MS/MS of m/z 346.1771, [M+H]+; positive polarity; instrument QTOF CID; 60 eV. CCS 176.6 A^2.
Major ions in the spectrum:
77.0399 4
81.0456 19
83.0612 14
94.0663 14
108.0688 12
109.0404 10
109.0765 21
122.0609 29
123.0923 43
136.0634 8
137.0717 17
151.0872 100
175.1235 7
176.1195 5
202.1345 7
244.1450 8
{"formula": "C18H23N3O4", "groups": "carboxylic acid; amide; benzene ring; pyrazole", "smiles": "Cc1ccc(NC(=O)c2cc(C(C)C)nn2C)cc1OC(C)C(=O)O"}
